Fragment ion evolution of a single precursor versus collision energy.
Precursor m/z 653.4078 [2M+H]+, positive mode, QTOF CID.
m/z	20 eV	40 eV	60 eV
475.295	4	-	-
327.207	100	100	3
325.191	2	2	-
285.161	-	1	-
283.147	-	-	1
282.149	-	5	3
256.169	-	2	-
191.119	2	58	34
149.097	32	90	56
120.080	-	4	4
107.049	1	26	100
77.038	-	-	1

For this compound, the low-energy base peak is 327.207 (C20H27N2O2+) and the high-energy base peak is 107.049 (C7H7O+).
- Empirical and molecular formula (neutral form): C20H26N2O2
- Can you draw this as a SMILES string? CCCOc1ccc(CNc2cc(C(=O)NCC)ccc2C)cc1
